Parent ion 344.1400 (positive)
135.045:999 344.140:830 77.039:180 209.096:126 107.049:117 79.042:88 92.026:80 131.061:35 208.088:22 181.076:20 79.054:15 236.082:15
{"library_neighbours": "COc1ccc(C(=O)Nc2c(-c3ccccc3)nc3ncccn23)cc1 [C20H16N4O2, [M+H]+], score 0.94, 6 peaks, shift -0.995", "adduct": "[M+H]+", "formula": "C21H17N3O2", "fragments": "135.045 C8H7O2+, 107.049 C7H7O+, 77.039 C6H5+", "name": "4-methoxy-N-{2-phenylimidazo[1,2-a]pyridin-3-yl}benzamide", "smiles": "COc1ccc(C(=O)Nc2c(-c3ccccc3)nc3ccccn23)cc1", "instrument": "Bruker timsTOF Pro 2", "collision_energy": "20/40/60 eV combined", "ccs": "185.9"}
